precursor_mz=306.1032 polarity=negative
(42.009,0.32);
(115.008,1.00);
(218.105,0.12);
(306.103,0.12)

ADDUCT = [M-H]-
FORMULA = C13H17N5O2S
FRAGMENTS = 115.008 C2H3N4S-
SMILES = CCOc1ccc(NC(=O)C(C)Sc2nnnn2C)cc1
NAME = N-(4-ethoxyphenyl)-2-[(1-methyl-1H-tetrazol-5-yl)thio]propanamide
INSTRUMENT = Orbitrap ID-X
COLLISION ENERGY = merged NCE 15/20/60
